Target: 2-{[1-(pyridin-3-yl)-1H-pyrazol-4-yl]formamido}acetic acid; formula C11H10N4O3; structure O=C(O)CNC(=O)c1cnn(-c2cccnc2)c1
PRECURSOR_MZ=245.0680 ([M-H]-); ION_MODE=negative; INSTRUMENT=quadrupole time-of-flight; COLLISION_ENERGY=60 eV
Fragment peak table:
# abundant (over 30%)
93.0462 117.0456
# less abundant (5 to 30%)
65.9989 78.0363 142.0398 145.0397 170.0341
# low abundance (up to 5%)
66.0358 90.0337 183.0418
